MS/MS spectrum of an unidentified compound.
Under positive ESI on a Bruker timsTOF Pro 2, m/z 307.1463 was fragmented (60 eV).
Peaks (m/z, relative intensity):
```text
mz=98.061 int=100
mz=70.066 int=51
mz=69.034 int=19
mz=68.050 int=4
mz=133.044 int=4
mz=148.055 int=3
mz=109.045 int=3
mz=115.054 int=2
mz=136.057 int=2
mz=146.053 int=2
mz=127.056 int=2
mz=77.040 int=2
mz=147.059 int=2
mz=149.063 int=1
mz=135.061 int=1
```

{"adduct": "[M+H]+", "formula": "C16H19FN2O3", "smiles": "c1cc(C2CN(C(=O)CN3CCCC3=O)CCO2)ccc1F"}
